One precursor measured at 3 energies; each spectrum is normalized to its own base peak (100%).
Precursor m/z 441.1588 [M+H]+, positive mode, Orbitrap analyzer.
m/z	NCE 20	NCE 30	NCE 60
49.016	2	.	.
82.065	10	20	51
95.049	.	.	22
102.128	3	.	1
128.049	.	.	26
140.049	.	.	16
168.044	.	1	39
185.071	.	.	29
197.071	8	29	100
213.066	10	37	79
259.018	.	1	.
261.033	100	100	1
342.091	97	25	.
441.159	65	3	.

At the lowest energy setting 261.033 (C12H9N2O3S+) is the base peak; at the highest, 197.071 (C12H9N2O+) is.
Give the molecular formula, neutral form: C22H24N4O4S. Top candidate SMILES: c12ncc(S(=O)(=O)N3CCC(N4CCCCC4=O)CC3)cc1c(-c1ccccc1)no2.
